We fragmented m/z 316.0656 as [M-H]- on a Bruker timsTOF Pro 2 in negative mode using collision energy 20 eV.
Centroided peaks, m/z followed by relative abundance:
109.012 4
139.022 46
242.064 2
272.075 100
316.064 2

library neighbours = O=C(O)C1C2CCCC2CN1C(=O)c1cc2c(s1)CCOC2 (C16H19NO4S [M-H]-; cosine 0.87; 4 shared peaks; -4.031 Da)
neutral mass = 317.0722
formula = C16H15NO4S
fragments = 272.075 C15H14NO2S-, 139.022 C7H7OS-, 109.012 C6H5S-
neutral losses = CO2 (carbon dioxide) to 272.075
groups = carboxylic acid, amide, benzene ring, thiophene
smiles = O=C(O)Cc1ccccc1NC(=O)c1cc2c(s1)CCOC2
name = 2-(2-{4H,6H,7H-thieno[3,2-c]pyran-2-amido}phenyl)acetic acid
